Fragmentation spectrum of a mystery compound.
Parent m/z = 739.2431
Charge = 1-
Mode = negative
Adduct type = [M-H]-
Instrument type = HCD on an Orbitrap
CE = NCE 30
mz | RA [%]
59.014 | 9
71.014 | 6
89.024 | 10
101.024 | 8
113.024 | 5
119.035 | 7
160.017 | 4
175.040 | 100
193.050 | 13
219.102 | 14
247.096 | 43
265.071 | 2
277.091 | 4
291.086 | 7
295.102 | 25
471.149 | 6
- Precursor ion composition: C34H43O18-
- Top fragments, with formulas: 295.102 C11H19O9-, 247.096 C14H15O4-, 219.102 C13H15O3-, 193.050 C10H9O4-, 175.040 C10H7O3-, 101.024 C4H5O3-, 89.024 C3H5O3-, 59.014 C2H3O2-
- Provide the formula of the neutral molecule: C34H44O18
- Anyone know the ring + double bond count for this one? 13
- Deduced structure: COc1cc(C=CC(=O)OC(C)(C)C(OC2OC(CO)C(O)C(O)C2O)C(=O)OCc2ccc(OC3OC(CO)C(O)C(O)C3O)cc2)ccc1O
